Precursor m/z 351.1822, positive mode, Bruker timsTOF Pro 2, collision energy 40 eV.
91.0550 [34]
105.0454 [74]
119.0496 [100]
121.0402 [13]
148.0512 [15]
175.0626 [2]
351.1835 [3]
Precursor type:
[M+H]+
What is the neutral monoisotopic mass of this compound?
350.1743
Based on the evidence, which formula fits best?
C20H22N4O2
Peak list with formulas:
148.0512 C7H6N3O+; 119.0496 C8H7O+; 91.0550 C7H7+
Groups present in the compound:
amide; benzene ring; pyridine
Structure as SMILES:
c1cnccc1-c1noc(C(CC(C)C)NC(=O)c2ccccc2C)n1
